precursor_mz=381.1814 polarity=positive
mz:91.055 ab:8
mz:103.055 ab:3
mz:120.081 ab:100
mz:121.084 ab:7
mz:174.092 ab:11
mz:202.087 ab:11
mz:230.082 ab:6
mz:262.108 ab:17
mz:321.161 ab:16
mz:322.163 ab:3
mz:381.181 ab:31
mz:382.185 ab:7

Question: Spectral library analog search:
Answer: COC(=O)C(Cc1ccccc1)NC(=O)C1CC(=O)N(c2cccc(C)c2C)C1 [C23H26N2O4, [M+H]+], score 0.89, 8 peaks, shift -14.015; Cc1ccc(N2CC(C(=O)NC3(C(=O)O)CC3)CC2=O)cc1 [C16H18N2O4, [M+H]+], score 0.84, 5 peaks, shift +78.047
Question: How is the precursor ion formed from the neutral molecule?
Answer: [M+H]+
Question: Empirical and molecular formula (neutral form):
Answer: C22H24N2O4
Question: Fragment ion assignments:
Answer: 321.161 C20H21N2O2+, 262.108 C14H16NO4+, 120.081 C8H10N+
Question: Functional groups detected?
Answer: ester, amide, lactam, methoxy, benzene ring
Question: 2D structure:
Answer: COC(=O)C(Cc1ccccc1)NC(=O)C1CC(=O)N(c2ccc(C)cc2)C1
Question: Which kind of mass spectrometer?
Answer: Bruker timsTOF Pro 2
Question: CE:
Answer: 20/40/60 eV combined
Question: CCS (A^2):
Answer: 193.4
